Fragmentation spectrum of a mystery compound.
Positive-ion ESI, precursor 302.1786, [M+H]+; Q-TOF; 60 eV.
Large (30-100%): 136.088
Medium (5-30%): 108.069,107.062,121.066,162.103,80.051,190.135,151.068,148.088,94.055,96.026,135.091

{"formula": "C16H20FN5", "smiles": "CCc1cc(N2CCC(Nc3ccc(F)cn3)CC2)ncn1"}
